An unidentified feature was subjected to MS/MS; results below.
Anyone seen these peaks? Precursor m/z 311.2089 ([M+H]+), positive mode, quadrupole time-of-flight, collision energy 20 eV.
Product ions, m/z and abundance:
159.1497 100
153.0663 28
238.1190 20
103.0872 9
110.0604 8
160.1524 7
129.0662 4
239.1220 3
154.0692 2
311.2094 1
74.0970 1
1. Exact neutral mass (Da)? 310.2005
2. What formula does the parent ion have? C15H27N4O3+
3. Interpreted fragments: 238.1190 C11H16N3O3+; 159.1497 C8H19N2O+; 153.0663 C7H9N2O2+; 110.0604 C6H8NO+; 103.0872 C4H11N2O+
4. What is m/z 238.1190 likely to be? C11H16N3O3+
5. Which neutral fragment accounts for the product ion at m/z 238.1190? C4H11N
6. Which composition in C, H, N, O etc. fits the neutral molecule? C15H26N4O3
7. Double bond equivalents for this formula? 5
8. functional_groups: amide; urea
9. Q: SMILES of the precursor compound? CCN(CC(=O)NC(C)(C)C)C(=O)NCc1nc(C)c(C)o1
